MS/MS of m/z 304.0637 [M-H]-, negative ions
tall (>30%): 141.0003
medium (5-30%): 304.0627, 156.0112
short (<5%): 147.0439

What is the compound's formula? C15H15NO4S
Which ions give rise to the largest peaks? 156.0112 C6H6NO2S-; 147.0439 C9H7O2-; 141.0003 C6H5O2S-
Structure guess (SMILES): O=C(O)C(Cc1ccccc1)NS(=O)(=O)c1ccccc1
Instrument: Orbitrap ID-X
CE: NCE 20
